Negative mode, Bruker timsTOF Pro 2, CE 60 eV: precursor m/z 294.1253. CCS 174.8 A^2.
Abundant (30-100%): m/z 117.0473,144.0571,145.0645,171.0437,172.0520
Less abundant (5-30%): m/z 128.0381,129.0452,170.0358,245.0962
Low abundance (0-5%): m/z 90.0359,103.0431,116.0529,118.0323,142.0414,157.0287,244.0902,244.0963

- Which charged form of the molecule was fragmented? [M-H]-
- Exact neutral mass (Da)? 295.1321
- Elemental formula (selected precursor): C17H16N3O2-
- Interpreted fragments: 245.0962 C16H11N3-; 172.0520 C9H6N3O-; 144.0571 C8H6N3-; 142.0414 C8H4N3-; 129.0452 C8H5N2-; 128.0381 C8H4N2-; 117.0473 C7H5N2-
- Product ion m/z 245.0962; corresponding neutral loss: CH5O2
- Which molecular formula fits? C17H17N3O2
- What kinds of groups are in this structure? amide; methoxy; benzene ring; pyrazole
- 2D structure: COCc1ccc(C(=O)Nc2ccc(C)c3cn[nH]c23)cc1
